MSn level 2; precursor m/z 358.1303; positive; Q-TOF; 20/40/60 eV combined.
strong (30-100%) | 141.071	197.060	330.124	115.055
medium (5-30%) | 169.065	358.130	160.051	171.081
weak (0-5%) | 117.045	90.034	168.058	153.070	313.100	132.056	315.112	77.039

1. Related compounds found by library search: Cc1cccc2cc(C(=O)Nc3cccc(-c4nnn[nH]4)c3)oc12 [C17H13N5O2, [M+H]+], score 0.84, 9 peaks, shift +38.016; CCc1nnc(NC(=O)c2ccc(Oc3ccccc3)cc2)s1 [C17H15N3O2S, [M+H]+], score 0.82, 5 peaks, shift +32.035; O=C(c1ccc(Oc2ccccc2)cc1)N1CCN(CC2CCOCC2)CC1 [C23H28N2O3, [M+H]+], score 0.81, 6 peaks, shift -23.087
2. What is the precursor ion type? [M+H]+
3. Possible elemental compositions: C20H15N5O2 (+1.3 ppm), C13H21F2NO8 (-1.4 ppm), C17H16FN5O3 (-1.9 ppm), C18H25Cl2NO2 (-9.0 ppm); 73 CHNOPSFCl formulas within 10 ppm
4. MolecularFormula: C20H15N5O2
5. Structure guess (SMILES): O=C(Nc1cccc(-c2nnn[nH]2)c1)c1cccc(Oc2ccccc2)c1
